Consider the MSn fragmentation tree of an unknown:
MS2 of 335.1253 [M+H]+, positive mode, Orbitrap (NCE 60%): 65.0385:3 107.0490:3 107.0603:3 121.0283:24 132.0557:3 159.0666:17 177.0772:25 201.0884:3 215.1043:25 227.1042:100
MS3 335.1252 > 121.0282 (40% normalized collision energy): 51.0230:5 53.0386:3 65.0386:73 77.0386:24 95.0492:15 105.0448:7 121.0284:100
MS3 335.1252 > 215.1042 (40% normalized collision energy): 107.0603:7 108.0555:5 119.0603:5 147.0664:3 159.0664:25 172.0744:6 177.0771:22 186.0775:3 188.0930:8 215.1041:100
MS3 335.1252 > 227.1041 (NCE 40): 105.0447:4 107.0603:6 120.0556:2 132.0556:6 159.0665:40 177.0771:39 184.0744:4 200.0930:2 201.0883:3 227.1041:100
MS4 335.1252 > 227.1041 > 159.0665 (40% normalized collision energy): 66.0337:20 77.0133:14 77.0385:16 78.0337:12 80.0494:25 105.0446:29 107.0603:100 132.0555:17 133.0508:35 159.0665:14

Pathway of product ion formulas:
C17H15N6O2+ -(C10H10N6)-> C7H5O2+
C17H15N6O2+ -(C7H4O2)-> C10H11N6+
C17H15N6O2+ -(C6H4O2)-> C11H11N6+
FORMULA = C17H14N6O2
SMILES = Cn1nccc1-c1ccnc2nc(C3COc4ccccc4O3)nn12
NAME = 2-(2,3-dihydro-1,4-benzodioxin-2-yl)-7-(1-methyl-1H-pyrazol-5-yl)[1,2,4]triazolo[1,5-a]pyrimidine
